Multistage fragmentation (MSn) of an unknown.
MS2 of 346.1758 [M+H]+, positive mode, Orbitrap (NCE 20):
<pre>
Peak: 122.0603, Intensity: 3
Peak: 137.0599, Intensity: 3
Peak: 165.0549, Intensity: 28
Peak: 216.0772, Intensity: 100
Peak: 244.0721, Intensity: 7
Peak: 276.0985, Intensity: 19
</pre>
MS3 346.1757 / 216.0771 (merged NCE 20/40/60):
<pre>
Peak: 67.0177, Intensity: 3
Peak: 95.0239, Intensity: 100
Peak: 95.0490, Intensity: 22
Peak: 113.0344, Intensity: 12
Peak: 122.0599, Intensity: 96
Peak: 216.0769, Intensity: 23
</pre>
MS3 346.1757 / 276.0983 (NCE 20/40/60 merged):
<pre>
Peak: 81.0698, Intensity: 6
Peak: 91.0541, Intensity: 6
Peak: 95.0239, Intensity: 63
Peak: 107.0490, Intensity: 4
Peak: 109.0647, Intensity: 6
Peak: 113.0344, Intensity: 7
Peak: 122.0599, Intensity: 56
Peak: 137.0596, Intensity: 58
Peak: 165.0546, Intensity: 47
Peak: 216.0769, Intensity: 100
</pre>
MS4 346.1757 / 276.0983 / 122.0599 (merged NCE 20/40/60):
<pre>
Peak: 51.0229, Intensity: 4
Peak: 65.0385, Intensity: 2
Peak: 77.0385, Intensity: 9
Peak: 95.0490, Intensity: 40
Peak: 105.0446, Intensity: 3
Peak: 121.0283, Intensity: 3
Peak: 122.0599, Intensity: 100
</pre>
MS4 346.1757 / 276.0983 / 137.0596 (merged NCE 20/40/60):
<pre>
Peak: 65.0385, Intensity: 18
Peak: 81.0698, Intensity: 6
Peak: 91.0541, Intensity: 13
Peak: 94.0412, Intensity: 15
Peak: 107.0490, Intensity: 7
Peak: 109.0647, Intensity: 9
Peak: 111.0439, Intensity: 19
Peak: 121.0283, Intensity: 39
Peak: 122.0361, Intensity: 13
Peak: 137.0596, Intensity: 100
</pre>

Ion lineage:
C18H24N3O4+, minus C7H14O2 gives C11H10N3O2+
C18H24N3O4+, minus C5H10 gives C13H14N3O4+, minus C6H6N2O3 gives C7H8NO+
C18H24N3O4+, minus C5H10 gives C13H14N3O4+, minus C5H5N3O2 gives C8H9O2+
{"formula": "C18H23N3O4", "smiles": "CCC(CC)n1nccc1C(=O)NC(C(=O)OC)c1cccc(O)c1"}
